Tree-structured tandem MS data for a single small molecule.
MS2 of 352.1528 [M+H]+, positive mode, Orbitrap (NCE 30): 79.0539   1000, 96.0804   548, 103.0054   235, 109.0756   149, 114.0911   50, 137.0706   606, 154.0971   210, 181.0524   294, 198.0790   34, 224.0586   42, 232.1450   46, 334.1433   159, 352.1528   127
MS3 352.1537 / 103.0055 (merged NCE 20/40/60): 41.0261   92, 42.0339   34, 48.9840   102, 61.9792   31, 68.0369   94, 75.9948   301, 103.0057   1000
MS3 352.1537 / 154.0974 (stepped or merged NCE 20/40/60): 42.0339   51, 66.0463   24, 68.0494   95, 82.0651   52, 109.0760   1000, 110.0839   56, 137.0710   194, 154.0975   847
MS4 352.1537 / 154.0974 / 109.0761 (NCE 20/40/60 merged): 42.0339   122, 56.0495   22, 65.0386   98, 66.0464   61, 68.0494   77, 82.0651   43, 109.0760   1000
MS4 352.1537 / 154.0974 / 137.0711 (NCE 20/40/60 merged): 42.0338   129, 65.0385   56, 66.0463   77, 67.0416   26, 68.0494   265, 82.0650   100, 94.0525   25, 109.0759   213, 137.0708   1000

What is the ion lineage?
C16H23ClN5O2+, minus C13H19N3O2 gives C3H4ClN2+
C16H23ClN5O2+, minus C9H11ClN2O gives C7H12N3O+, minus CH3NO gives C6H9N2+
C16H23ClN5O2+, minus C9H11ClN2O gives C7H12N3O+, minus H3N gives C7H9N2O+
Q: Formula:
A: C16H22ClN5O2
Q: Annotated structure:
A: Cc1cc(CC(=O)NC2CC(Cn3cc(Cl)cn3)CC2O)n(C)n1
